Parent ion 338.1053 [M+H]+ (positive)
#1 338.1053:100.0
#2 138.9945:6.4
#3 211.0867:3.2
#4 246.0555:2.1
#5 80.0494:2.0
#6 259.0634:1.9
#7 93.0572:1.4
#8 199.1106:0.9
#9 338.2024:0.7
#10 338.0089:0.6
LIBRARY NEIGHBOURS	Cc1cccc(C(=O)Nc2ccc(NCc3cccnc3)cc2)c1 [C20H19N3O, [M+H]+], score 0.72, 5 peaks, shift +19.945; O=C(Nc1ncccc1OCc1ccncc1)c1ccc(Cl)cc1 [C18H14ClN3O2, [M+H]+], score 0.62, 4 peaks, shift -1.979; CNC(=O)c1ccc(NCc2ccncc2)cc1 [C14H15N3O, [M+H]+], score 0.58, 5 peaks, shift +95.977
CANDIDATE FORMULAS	C11H17ClF5N3O (0.0 ppm), C19H16ClN3O (-0.5 ppm), C9H13F6N5O2 (+2.0 ppm), C16H17ClFN3O2 (-3.9 ppm); 37 CHNOPSFCl formulas within 5 ppm
FORMULA	C19H16ClN3O
GROUPS	amide; aniline nitrogen; benzene ring; pyridine; aryl chloride
SMILES	O=C(Nc1cccc(NCc2ccncc2)c1)c1ccccc1Cl
INSTRUMENT	Orbitrap ID-X
COLLISION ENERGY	NCE 20
